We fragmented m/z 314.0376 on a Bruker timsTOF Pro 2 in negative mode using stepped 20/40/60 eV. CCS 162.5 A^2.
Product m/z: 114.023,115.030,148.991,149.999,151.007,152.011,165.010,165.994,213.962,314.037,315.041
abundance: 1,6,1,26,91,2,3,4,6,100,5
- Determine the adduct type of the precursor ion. [M-H]-
- What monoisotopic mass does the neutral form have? 315.0444
- Elemental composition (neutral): C12H14ClN3O3S
- Label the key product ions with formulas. 213.962 C7H3ClN2O2S-, 151.007 C7H4ClN2-, 115.030 C7H3N2-
- What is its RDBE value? 7
- Canonical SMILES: C=CC(COC)NS(=O)(=O)c1c[nH]c2ncc(Cl)cc12
